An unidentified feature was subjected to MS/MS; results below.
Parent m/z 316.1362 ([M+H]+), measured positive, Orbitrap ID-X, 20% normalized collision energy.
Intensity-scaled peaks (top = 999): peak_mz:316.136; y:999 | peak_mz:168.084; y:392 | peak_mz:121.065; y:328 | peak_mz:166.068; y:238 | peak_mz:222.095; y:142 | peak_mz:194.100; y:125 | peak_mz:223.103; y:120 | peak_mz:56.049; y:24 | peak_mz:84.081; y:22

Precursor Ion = C18H22NO2S+
Fragments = 168.084 C9H14NS+, 166.068 C9H12NS+, 121.065 C8H9O+
Diagnostic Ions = 84.081 = tetrahydropyridinium (piperidine type)
Formula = C18H21NO2S
Groups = amide, benzene ring, piperidine, thiophene
Smiles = CC(Oc1ccccc1)C(=O)N1CCC(c2ccsc2)CC1
